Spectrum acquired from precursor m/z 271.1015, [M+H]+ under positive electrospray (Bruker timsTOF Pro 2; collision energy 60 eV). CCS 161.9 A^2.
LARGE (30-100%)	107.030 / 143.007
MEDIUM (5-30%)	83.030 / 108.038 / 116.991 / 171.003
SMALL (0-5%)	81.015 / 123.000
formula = C13H16ClFN2O
smiles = Cc1cc(C(=O)N(C)C2CCNC2)c(Cl)cc1F
